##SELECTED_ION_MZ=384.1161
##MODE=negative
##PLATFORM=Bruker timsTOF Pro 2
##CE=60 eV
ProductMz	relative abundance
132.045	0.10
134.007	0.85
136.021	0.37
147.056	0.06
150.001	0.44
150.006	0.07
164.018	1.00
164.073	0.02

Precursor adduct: [M+Cl]-. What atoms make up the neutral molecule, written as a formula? C17H23N3O3S. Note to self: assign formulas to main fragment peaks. 164.018 C8H6NOS-; 150.001 C7H4NOS-; 136.021 C7H6NS-; 134.007 C7H4NS-. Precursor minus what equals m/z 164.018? C9H17ClN2O2. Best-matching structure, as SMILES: CC(C)(CNC(=O)Cn1ccc(=O)c2sccc21)N1CCOCC1.
